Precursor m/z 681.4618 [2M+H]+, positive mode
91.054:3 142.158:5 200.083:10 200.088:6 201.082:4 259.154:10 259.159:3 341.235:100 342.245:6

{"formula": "C20H28N4O", "precursor_ion": "C40H57N8O2+", "diagnostic_ions": "91.054 = benzyl/tropylium", "rdbe": "9", "smiles": "CCCN(C(=O)Nc1cnn(Cc2ccccc2)c1)C1CCCCC1", "instrument": "Bruker timsTOF Pro 2", "collision_energy": "40 eV", "ccs": "276.3"}
